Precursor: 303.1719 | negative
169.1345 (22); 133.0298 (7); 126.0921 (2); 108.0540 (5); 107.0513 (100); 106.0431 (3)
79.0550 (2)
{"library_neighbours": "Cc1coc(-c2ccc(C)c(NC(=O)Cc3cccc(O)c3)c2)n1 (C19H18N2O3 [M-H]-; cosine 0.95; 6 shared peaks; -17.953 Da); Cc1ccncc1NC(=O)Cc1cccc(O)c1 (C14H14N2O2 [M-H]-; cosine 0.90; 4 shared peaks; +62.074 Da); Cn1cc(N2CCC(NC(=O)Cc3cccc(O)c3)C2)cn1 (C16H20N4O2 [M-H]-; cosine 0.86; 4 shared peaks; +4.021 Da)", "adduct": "[M-H]-", "candidate_formulas": "C17H24N2O3 (+1.6 ppm), C14H25FN2O4 (-2.2 ppm), C16H29ClO3 (-4.4 ppm), C15H21FN6 (-6.6 ppm); 15 CHNOPSFCl formulas within 10 ppm", "formula": "C17H24N2O3", "fragments": "169.1345 C9H17N2O-, 133.0298 C8H5O2-, 107.0513 C7H7O-", "rdbe": "7", "smiles": "O=C(Cc1cccc(O)c1)NCCNC(=O)CC1CCCC1", "name": "N-[2-(2-cyclopentylacetamido)ethyl]-2-(3-hydroxyphenyl)acetamide", "instrument": "Bruker timsTOF Pro 2", "collision_energy": "40 eV", "ccs": "169.7"}
